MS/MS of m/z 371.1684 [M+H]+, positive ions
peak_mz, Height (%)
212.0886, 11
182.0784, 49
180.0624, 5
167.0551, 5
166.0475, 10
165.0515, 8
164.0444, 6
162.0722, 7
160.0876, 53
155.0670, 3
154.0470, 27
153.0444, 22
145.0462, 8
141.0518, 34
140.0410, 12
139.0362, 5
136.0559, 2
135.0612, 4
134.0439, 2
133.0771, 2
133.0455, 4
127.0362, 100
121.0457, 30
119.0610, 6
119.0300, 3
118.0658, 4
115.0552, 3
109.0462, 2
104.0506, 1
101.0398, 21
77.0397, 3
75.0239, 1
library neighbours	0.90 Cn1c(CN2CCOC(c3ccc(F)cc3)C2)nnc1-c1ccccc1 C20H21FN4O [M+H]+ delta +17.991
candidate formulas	C20H20F2N4O (+1.6 ppm), C10H21F3N10S (-3.3 ppm), C12H21F3N6O4 (+9.4 ppm); 80 CHNOPSFCl formulas within 10 ppm
formula	C20H20F2N4O
rdbe	12
smiles	Cn1c(CN2CCOC(c3ccc(F)cc3F)C2)nnc1-c1ccccc1
instrument	Bruker timsTOF Pro 2
collision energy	60 eV
ccs	189.8
